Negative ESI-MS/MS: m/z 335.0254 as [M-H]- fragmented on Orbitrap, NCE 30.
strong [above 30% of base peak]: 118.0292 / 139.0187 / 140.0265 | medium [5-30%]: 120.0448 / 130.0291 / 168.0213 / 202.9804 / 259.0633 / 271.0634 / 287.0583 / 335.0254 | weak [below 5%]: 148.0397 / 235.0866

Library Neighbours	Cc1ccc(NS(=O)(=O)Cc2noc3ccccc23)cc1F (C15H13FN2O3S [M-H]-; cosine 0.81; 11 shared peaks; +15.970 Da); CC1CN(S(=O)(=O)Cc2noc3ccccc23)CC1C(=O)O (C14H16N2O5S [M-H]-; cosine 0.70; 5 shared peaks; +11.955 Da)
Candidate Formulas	C10H14Cl2N6OS (0.0 ppm), C15H13ClN2O3S (-2.6 ppm), C15H16Cl2F2S (+2.7 ppm), C16H8N4O3S (+2.9 ppm), C14H5FN8S (-4.5 ppm); 60 CHNOPSFCl formulas within 5 ppm
Formula	C15H13ClN2O3S
Smiles	Cc1ccc(NS(=O)(=O)Cc2noc3ccccc23)c(Cl)c1
